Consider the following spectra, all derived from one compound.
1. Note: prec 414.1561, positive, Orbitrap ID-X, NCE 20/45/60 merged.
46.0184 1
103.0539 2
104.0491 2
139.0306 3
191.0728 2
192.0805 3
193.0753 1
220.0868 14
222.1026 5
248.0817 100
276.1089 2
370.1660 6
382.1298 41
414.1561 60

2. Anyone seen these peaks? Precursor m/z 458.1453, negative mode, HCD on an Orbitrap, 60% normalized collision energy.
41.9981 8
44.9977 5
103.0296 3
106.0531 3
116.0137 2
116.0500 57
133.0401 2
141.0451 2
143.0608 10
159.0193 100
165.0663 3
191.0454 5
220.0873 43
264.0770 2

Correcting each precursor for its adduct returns 413.1488 from 414.1561 as [M+H]+, 413.1471 from 458.1453 as [M+HCOO]-.
{"formula": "C23H19N5O3", "fragments": "from the [M+H]+ precursor, 382.1298 C22H16N5O2+, 370.1660 C22H20N5O+, 248.0817 C15H10N3O+, 222.1026 C14H12N3+, 220.0868 C14H10N3+", "smiles": "COC(=O)Nc1ccc(NC(=O)c2cn(-c3ccccc3)nc2-c2cccnc2)cc1"}
